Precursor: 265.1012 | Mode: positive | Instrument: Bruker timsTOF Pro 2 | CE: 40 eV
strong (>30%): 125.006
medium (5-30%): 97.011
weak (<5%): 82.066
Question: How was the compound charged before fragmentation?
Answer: [M+H]+
Question: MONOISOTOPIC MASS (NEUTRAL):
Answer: 264.0932
Question: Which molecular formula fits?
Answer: C13H16N2O2S
Question: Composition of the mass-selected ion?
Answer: C13H17N2O2S+
Question: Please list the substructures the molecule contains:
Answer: amide, lactam, pyrrolidine, thiophene
Question: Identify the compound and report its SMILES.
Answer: Cc1cscc1C(=O)N1C2CCC1CC(=O)NC2
